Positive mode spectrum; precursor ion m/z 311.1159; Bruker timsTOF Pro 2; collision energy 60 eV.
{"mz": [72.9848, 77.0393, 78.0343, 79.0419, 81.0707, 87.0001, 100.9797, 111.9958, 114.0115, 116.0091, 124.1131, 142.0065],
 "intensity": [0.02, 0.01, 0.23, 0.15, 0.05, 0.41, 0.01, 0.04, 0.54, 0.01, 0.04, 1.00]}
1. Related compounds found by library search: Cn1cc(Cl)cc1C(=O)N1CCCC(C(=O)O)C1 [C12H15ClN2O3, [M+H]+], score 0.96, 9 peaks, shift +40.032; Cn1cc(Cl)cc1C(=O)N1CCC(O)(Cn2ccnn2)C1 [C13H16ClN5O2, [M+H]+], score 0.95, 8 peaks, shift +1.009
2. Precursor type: [M+H]+
3. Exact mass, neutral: 310.1084
4. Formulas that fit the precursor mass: C15H19ClN2O3 (+0.7 ppm), C9H20ClN6O2P (+4.0 ppm), C13H18N4O3S (-4.3 ppm), C8H16ClFN8O2 (+5.6 ppm), C11H23N2O4PS (-9.6 ppm); 44 CHNOPSFCl formulas within 10 ppm
5. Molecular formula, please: C15H19ClN2O3
6. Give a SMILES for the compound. Cn1cc(Cl)cc1C(=O)N1C(C(=O)O)CC2CCCCC21
